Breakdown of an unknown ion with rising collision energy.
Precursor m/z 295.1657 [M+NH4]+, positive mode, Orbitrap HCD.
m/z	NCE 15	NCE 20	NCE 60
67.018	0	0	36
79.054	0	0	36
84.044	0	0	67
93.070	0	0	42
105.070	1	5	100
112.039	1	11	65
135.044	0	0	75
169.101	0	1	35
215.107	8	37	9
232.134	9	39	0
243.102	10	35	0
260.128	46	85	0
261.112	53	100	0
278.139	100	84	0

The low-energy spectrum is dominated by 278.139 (C15H20NO4+), the high-energy spectrum by 105.070 (C8H9+).
Q: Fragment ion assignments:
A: 278.139 C15H20NO4+; 261.112 C15H17O4+; 260.128 C15H18NO3+; 243.102 C15H15O3+; 232.134 C14H18NO2+; 215.107 C14H15O2+; 169.101 C13H13+; 135.044 C8H7O2+
Q: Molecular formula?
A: C15H19NO4
Q: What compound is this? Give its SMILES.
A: CC(=CC(=O)CC12C(=O)OC3(C)CCC1CC32)C(N)=O
Q: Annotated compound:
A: Pinthunamide
